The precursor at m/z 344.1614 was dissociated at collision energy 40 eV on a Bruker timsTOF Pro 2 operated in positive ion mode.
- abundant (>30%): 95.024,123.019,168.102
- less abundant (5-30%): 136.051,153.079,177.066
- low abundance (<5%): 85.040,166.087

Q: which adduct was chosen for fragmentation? [M+H]+
Determine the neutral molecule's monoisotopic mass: 343.1532
Formula, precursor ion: C18H22N3O4+
Fragment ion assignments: 177.066 C9H9N2O2+, 168.102 C9H14NO2+, 153.079 C8H11NO2+, 123.019 C5H3N2O2+, 95.024 C4H3N2O+
Which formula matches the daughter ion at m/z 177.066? C9H9N2O2+
Neutral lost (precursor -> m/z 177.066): C9H13NO2
Anyone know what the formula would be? C18H21N3O4
Calc. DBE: 10
Groups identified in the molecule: amide, methoxy, benzene ring
Give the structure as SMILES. COc1cc(OC)cc(N(C)C(=O)c2cnc(OCC3CC3)cn2)c1
Give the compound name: 5-(cyclopropylmethoxy)-N-(3,5-dimethoxyphenyl)-N-methylpyrazine-2-carboxamide
